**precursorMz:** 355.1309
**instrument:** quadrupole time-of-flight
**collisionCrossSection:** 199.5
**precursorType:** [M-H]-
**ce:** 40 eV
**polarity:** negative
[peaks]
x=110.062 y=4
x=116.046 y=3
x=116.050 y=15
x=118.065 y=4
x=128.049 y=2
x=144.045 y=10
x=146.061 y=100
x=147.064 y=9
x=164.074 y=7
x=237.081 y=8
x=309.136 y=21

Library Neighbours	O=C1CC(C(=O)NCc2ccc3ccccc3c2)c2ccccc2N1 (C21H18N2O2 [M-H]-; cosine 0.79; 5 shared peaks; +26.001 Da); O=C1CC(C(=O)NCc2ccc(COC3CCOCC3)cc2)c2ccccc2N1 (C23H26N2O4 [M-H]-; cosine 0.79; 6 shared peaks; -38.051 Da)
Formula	C19H20N2O5
Fragments	146.061 C9H8NO-; 144.045 C9H6NO-; 116.050 C8H6N-
Smiles	Cc1oc(CNC(=O)CCN2C(=O)CCc3ccccc32)cc1C(=O)O
